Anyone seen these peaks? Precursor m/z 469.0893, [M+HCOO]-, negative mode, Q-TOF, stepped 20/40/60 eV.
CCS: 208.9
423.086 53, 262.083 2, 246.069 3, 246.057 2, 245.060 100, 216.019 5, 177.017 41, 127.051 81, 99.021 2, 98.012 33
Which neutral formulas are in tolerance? C19H21FN2O4S2 (-3.7 ppm), C19H13FN6O5 (-4.8 ppm), C16H26Cl2F3O3P (-8.9 ppm), C18H10F6N6 (+9.4 ppm); 276 CHNOPSFCl formulas within 10 ppm. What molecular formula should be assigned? C19H21FN2O4S2. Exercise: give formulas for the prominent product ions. 423.086 C19H20FN2O4S2-; 245.060 C9H13N2O4S-; 127.051 C5H7N2O2-. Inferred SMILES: CCN(CC(=O)NC1CCS(=O)(=O)C1)C(=O)c1ccc(-c2ccc(F)cc2)s1. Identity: N-(1,1-dioxo-1lambda6-thiolan-3-yl)-2-{N-ethyl-1-[5-(4-fluorophenyl)thiophen-2-yl]formamido}acetamide.
